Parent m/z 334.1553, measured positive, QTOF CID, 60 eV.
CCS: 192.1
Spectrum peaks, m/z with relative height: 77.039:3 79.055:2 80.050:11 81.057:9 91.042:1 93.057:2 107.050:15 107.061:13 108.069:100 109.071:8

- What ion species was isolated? [M+H]+
- What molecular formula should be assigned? C20H19N3O2
- SMILES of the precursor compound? O=C(Cc1cccc(O)c1)Nc1ccc(NCc2ccccn2)cc1
